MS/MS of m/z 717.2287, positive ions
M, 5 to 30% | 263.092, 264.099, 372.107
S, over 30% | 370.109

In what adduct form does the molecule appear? [2M+Na]+. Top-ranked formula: C18H21NO4S. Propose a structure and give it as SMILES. COc1ccc(C(=O)Nc2cccc(CS(=O)(=O)C(C)C)c2)cc1. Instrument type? Bruker timsTOF Pro 2. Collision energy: 20/40/60 eV combined. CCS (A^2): 262.0.
